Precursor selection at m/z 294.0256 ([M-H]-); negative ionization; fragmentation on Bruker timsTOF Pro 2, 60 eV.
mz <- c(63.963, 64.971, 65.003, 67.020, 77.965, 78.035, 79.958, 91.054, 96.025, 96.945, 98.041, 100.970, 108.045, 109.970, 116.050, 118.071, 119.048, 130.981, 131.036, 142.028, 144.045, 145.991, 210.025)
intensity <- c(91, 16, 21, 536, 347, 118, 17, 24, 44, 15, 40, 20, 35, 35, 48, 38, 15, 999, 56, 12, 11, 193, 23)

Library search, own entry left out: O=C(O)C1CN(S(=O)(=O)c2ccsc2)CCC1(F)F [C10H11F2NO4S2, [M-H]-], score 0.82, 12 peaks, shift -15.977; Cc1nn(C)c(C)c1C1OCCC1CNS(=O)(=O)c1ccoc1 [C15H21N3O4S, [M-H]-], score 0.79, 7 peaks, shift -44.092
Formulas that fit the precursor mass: C10H11F2NO5S (+0.9 ppm), C8H13F4NO2S2 (+1.7 ppm), C11H7F2N5OS (-3.6 ppm), C13H5N5O4 (-4.3 ppm), C16H9NO3S (+8.7 ppm); 55 CHNOPSFCl formulas within 10 ppm
MolecularFormula: C10H11F2NO5S
Inferred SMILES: O=C(O)C1CN(S(=O)(=O)c2ccoc2)CCC1(F)F
